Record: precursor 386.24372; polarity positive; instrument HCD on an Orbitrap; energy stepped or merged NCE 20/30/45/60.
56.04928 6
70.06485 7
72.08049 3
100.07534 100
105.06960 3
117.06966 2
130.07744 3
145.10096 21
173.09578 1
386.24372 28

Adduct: [M+H]+
Formula: C22H31N3O3
Diagnostic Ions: 100.07534 = methylene-morpholinium
Smiles: C1CN(CC(=O)N2CCN(C(=O)C3(c4cc(C)cc(C)c4)CC3)CC2)CCO1
